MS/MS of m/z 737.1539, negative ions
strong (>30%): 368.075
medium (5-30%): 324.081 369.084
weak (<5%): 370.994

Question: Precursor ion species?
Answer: [2M-H]-
Question: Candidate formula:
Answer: C15H19N3O4S2
Question: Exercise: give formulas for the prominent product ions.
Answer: 368.075 C15H18N3O4S2-
Question: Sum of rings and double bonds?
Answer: 8
Question: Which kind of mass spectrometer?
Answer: Bruker timsTOF Pro 2
Question: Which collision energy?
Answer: 20 eV
Question: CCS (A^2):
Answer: 259.6
